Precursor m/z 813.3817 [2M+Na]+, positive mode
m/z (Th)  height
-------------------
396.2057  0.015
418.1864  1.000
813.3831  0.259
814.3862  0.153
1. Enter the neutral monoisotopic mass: 395.1957
2. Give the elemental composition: C21H25N5O3
3. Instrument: Bruker timsTOF Pro 2
4. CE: 20 eV
5. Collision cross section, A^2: 275.5
